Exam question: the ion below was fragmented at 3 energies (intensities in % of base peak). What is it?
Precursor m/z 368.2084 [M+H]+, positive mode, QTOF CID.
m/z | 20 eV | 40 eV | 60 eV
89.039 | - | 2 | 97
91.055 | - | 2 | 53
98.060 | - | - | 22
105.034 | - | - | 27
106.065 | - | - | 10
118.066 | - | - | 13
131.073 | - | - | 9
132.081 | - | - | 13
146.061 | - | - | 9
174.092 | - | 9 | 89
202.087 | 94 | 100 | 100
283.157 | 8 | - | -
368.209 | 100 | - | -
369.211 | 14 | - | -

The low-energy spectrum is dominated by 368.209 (C20H26N5O2+), the high-energy spectrum by 202.087 (C12H12NO2+).
FRAGMENTS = 202.087 C12H12NO2+; 174.092 C11H12NO+; 132.081 C9H10N+; 118.066 C8H8N+; 105.034 C7H5O+; 98.060 C5H8NO+; 91.055 C7H7+; 89.039 C7H5+
FORMULA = C20H25N5O2
SMILES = O=C1CCCN1Cc1ccc(C(=O)N2CCC(Cn3cncn3)CC2)cc1
